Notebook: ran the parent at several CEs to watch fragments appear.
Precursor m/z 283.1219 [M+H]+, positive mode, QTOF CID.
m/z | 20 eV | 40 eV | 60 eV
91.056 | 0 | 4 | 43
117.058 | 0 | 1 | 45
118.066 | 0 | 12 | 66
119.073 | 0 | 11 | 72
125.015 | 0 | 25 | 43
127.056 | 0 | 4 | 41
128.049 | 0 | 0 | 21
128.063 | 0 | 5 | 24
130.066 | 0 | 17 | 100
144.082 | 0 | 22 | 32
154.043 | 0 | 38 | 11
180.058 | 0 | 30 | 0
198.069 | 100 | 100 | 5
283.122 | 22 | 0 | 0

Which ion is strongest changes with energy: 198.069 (C10H13ClNO+) at the low end, 130.066 (C9H8N+) at the high end.
Formula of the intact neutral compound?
C14H19ClN2O2
Identify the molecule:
2-amino-1-[2-(2-chlorophenyl)morpholin-4-yl]-2-methylpropan-1-one
Annotated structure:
CC(C)(N)C(=O)N1CCOC(c2ccccc2Cl)C1
